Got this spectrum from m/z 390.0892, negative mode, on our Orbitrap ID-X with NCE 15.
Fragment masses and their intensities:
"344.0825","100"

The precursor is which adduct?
[M+HCOO]-
What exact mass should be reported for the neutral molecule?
345.0914
Empirical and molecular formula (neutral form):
C14H20ClN3O3S
So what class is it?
Benzenoids > Benzene and substituted derivatives > Benzenesulfonamides
Compound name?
clopamide
Which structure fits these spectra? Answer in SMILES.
CC1CCCC(C)N1NC(=O)c1ccc(Cl)c(S(N)(=O)=O)c1
